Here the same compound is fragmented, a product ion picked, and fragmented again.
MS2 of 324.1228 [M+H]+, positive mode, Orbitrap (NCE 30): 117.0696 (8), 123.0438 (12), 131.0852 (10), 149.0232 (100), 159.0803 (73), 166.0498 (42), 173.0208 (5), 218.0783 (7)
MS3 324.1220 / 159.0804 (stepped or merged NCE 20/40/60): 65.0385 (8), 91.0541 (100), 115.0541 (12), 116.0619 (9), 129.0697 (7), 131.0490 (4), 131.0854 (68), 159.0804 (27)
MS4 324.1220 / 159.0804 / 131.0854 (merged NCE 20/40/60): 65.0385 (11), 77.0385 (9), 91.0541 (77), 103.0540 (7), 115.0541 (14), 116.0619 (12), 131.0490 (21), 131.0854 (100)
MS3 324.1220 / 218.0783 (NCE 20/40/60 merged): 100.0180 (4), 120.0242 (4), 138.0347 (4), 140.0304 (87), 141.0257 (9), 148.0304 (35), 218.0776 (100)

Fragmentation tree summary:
C19H18NO4+, minus C8H7NO3 gives C11H11O+, minus CO gives C10H11+
Formula:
C19H17NO4
Best-matching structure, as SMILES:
CC(Cc1cc2ccccc2o1)NC(=O)c1ccc2c(c1)OCO2
